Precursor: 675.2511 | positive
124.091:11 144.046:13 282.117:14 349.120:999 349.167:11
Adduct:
[2M+Na]+
Enter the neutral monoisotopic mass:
326.1300
Q: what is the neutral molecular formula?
C15H22N2O4S
Annotated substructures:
amide; methoxy; sulfonamide; benzene ring; pyrrolidine
What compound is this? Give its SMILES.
C1C(C)C(C(N)=O)CN1S(=O)(=O)c1cc(C)c(OC)c(C)c1
Instrument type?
Bruker timsTOF Pro 2
Collision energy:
60 eV
Collision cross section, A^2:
263.1
